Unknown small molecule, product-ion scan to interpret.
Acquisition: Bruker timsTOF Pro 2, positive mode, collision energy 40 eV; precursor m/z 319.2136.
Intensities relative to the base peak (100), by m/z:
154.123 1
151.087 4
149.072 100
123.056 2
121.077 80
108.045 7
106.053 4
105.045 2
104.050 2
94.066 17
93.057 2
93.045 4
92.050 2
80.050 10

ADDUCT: [M+H]+
FORMULA: C17H26N4O2
SMILES: O=C(c1cn(C)nc1C1CC1)N1CCC(N2CCOCC2)C1C
